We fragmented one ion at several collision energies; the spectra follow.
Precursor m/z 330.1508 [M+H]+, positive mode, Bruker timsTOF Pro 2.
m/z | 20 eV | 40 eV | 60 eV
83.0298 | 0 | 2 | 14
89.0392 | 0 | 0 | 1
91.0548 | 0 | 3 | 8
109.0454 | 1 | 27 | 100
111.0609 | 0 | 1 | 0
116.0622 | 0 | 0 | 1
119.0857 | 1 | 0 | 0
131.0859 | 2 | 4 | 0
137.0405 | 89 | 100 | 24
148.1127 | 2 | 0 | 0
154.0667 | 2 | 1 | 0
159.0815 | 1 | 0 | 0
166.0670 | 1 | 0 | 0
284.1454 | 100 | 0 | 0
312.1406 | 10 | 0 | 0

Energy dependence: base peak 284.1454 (C18H19FNO+) at low CE -> 109.0454 (C7H6F+) at high CE.
Peak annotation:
284.1454 C18H19FNO+; 137.0405 C8H6FO+; 109.0454 C7H6F+
Which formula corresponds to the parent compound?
C19H20FNO3
Give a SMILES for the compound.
CCC(CNC(=O)c1cccc(F)c1C)(C(=O)O)c1ccccc1
